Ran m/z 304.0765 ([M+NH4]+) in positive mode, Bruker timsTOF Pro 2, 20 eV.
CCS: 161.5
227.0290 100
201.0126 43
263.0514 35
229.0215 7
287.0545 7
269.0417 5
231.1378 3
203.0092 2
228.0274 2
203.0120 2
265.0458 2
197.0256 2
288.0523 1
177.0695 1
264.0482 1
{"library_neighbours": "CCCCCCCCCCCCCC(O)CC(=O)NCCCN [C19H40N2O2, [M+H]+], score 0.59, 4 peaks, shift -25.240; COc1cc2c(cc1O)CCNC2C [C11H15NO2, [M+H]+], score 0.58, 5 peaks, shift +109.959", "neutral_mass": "286.0424", "formula": "C11H11FN2O4S", "fragments": "269.0417 C11H10FN2O3S+, 227.0290 C9H8FN2O2S+, 201.0126 C7H6FN2O2S+", "name": "(3R)-3-(2-cyano-3-fluorobenzenesulfonamido)butanoic acid", "smiles": "CC(CC(=O)O)NS(=O)(=O)c1cccc(F)c1C#N"}
